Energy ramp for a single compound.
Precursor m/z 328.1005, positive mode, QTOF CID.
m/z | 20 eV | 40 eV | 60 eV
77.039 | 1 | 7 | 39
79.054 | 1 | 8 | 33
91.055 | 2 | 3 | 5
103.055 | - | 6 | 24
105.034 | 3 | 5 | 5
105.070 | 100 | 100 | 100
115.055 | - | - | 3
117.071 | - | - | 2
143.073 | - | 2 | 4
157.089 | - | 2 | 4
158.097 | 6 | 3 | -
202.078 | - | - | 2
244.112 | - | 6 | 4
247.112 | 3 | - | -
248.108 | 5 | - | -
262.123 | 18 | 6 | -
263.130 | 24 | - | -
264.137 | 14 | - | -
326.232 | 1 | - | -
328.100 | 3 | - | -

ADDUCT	[M+H]+
FORMULA	C18H17NO3S
SMILES	Cc1cccc(CS(=O)(=O)Cc2cc(-c3ccccc3)on2)c1
NAME	3-{[(3-methylphenyl)methanesulfonyl]methyl}-5-phenyl-1,2-oxazole
